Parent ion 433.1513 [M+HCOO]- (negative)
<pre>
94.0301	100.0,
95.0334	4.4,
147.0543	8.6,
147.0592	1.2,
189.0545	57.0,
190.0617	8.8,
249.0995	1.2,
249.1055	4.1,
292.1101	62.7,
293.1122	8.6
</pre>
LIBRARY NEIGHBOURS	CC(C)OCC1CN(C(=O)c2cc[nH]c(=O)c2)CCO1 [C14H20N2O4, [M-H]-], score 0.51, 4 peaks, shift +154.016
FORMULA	C22H20N4O3
FRAGMENTS	292.1101 C17H14N3O2-; 94.0301 C5H4NO-
SMILES	C(NC(=O)c1cn(C)nc1-c1ccoc1)c1ccc(Cn2ccccc2=O)cc1
INSTRUMENT	Bruker timsTOF Pro 2
COLLISION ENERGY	40 eV
CCS	210.5
